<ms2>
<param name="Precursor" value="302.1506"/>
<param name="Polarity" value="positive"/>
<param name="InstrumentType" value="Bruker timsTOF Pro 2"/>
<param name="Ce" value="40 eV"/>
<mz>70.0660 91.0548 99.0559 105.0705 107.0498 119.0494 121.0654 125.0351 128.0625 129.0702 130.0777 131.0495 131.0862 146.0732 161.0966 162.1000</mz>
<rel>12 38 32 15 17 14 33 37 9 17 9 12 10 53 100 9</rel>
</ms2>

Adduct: [M+H]+
Formula: C16H19N3O3
Groups: methoxy, urea, benzene ring, pyrrolidine
Smiles: COc1ccc(C2CCCN2C(=O)Nc2cc(C)on2)cc1
